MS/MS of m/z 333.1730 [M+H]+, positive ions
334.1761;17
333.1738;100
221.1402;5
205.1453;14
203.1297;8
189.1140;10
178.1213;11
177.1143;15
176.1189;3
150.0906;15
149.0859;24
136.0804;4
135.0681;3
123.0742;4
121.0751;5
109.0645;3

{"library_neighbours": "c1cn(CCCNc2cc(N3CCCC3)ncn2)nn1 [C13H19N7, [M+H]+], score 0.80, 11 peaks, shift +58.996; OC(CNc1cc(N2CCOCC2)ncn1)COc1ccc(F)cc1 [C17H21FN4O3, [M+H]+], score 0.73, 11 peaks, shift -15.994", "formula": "C17H21FN4O2", "smiles": "OC(CNc1cc(N2CCCC2)ncn1)COc1cccc(F)c1", "name": "1-(3-fluorophenoxy)-3-{[6-(pyrrolidin-1-yl)pyrimidin-4-yl]amino}propan-2-ol", "instrument": "Bruker timsTOF Pro 2", "collision_energy": "stepped 20/40/60 eV", "ccs": "184.6"}
